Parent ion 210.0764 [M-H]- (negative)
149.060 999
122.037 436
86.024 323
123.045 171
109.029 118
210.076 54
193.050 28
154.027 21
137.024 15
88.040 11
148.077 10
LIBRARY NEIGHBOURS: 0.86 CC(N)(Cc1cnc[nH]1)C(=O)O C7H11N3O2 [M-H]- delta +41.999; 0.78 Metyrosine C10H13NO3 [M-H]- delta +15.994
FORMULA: C10H13NO4
PRECURSOR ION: C10H12NO4-
CLASS: Phenylpropanoids and polyketides > Phenylpropanoic acids
SMILES: CC(N)(Cc1ccc(O)c(O)c1)C(=O)O
NAME: methyldopa
INSTRUMENT: Orbitrap ID-X
COLLISION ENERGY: NCE 30%
